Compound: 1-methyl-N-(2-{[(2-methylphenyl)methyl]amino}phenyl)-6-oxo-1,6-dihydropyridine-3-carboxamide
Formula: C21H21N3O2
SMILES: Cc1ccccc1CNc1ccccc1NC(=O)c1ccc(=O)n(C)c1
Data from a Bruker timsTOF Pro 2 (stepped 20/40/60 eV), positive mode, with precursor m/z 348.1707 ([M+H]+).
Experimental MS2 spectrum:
strong (>30%): 105.0706 [C8H9+] 136.0402 [C7H6NO2+]
medium (5-30%): 77.0389 [C6H5+] 79.0545 [C6H7+] 348.1712 [C21H22N3O2+] 103.0550 [C8H7+]
weak (<5%): 214.1230 95.0132 108.0451 [C6H6NO+]
Ion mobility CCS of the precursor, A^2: 184.6
